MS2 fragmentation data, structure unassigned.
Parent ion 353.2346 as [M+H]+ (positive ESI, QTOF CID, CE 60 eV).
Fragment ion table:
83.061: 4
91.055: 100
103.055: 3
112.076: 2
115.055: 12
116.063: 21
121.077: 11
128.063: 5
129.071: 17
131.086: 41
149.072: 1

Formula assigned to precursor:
C21H29N4O+
Which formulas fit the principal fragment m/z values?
131.086 C10H11+, 116.063 C9H8+, 91.055 C7H7+
Characteristic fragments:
91.055 = benzyl/tropylium
Formula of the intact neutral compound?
C21H28N4O
Total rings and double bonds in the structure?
10
What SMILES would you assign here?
CCN1C(=O)CC(CNCC(C)=Cc2ccccc2)C1c1nccn1C
